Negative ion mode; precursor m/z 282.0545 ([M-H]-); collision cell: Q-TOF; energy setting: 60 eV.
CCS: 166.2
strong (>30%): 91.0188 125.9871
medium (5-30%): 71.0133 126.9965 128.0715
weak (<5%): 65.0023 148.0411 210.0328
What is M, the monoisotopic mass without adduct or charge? 283.0611. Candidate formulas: C13H14ClNO4 (+2.3 ppm), C17H8F3N (+3.2 ppm), C11H10F5NO2 (-4.9 ppm); 40 CHNOPSFCl formulas within 10 ppm. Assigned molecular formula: C13H14ClNO4. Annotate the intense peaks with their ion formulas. 128.0715 C6H10NO2-; 125.9871 C6H3ClO-; 91.0188 C6H3O-. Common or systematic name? (1s,3s)-3-(N-methyl-3-chloro-4-hydroxybenzamido)cyclobutane-1-carboxylic acid. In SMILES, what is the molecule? CN(C(=O)c1ccc(O)c(Cl)c1)C1CC(C(=O)O)C1.
